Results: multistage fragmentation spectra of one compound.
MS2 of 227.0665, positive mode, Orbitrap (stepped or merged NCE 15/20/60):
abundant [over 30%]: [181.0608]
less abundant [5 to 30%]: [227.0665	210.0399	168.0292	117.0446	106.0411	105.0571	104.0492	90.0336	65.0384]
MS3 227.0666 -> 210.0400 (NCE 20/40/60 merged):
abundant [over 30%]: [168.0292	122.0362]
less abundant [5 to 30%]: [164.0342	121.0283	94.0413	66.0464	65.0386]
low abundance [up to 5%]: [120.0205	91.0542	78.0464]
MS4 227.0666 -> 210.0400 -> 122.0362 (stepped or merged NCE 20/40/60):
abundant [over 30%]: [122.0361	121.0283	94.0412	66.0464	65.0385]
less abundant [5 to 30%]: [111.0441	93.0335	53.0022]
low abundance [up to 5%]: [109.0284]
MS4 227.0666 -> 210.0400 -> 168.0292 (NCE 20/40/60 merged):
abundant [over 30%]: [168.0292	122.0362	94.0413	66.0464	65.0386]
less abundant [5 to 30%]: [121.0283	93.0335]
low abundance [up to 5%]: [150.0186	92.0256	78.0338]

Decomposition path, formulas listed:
C9H11N2O5+ -(H3N)-> C9H8NO5+ -(C2H2NO3)-> C7H6O2+
C9H11N2O5+ -(H3N)-> C9H8NO5+ -(C2H2O)-> C7H6NO4+
1. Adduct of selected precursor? [M+H]+
2. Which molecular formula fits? C9H10N2O5
3. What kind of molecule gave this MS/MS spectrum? Amino acids, peptides, and analogues
4. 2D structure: C(N)(Cc1ccc(O)c([N+](=O)[O-])c1)C(=O)O
5. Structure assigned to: 3-Nitro-L-tyrosine
